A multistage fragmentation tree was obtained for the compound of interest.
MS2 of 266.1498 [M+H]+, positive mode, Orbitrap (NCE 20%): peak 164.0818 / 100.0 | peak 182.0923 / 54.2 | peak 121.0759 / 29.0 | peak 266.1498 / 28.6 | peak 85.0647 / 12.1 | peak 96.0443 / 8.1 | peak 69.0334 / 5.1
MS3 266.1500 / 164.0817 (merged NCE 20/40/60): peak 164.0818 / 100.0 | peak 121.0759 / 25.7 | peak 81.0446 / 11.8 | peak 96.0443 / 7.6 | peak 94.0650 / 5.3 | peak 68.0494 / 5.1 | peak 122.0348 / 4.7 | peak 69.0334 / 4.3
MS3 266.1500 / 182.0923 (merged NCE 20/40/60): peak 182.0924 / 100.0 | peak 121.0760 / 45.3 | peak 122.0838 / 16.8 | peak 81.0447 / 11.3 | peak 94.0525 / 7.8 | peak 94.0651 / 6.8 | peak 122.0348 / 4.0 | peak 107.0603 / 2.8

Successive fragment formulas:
C13H20N3O3+, minus C5H10O2 gives C8H10N3O+
C13H20N3O3+, minus C5H8O gives C8H12N3O2+
Formula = C13H19N3O3
Smiles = O=C(NOC1CCCCO1)C1CCCn2nccc21
